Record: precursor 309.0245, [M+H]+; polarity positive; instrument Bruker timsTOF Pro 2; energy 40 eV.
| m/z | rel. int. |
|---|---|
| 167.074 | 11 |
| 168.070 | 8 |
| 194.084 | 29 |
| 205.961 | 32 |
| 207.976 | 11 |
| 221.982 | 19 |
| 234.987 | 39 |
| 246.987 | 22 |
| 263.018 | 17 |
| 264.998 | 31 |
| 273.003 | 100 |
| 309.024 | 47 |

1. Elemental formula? C13H13BrN2O2
2. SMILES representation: OC1CN(c2ccc3cc(Br)ccc3n2)CC1O
